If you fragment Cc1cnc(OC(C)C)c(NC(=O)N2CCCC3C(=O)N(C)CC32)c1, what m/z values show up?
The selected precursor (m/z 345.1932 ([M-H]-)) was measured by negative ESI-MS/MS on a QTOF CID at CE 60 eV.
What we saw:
153.1030 [7] = C8H13N2O- | 151.0883 [27] = C8H11N2O- | 150.0893 [4] | 149.0356 [100] = C7H5N2O2- | 137.0712 [2] = C7H9N2O- | 136.0627 [2] = C7H8N2O- | 123.0556 [7] = C6H7N2O- | 122.0479 [21] = C6H6N2O- | 106.0294 [4] = C6H4NO- | 96.0457 [4] = C5H6NO-
